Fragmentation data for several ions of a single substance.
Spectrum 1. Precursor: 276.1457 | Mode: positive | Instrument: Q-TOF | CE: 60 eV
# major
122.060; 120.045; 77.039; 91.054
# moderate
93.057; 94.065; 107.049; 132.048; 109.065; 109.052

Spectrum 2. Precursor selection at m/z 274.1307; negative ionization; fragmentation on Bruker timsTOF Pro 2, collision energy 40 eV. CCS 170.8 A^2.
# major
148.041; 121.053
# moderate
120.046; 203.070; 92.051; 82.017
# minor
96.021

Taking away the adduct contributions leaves 275.1384 from 276.1457 as [M+H]+; 275.1380 from 274.1307 as [M-H]-.
formula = C13H17N5O2
fragments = from the [M-H]- precursor, 148.041 C8H6NO2-, 120.046 C7H6NO-, 92.051 C6H6N-
smiles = CCCOc1ccc(NC(=O)Cn2cnnn2)c(C)c1
name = N-(2-methyl-4-propoxyphenyl)-2-(1H-1,2,3,4-tetrazol-1-yl)acetamide
